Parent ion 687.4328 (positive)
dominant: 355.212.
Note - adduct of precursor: [2M+Na]+. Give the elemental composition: C18H28N4O2. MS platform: Bruker timsTOF Pro 2. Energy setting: 40 eV. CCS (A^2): 253.5.
